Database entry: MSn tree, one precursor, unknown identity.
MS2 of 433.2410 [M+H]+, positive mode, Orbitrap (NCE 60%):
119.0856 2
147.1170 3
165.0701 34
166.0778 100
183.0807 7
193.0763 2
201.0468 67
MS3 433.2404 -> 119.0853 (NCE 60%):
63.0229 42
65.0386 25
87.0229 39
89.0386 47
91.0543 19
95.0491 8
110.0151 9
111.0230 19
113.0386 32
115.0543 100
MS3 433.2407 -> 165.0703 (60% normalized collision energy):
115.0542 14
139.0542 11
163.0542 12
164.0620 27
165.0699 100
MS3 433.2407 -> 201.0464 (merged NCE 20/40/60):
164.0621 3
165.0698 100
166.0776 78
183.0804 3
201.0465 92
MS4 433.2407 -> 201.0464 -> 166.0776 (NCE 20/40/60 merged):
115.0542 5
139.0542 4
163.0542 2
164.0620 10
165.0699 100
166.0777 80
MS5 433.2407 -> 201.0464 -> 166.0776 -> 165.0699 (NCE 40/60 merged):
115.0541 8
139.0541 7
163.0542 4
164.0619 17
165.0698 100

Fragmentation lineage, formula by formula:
C28H34ClN2+ -(C19H23ClN2)-> C9H11+
C28H34ClN2+ -(C15H25ClN2)-> C13H9+
C28H34ClN2+ -(C15H24N2)-> C13H10Cl+ -(Cl)-> C13H10+ -(H)-> C13H9+
Composition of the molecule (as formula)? C28H33ClN2. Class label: Benzene and substituted derivatives / Diphenylmethanes. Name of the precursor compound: Buclizine. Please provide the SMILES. CC(C)(C)c1ccc(CN2CCN(C(c3ccccc3)c3ccc(Cl)cc3)CC2)cc1.
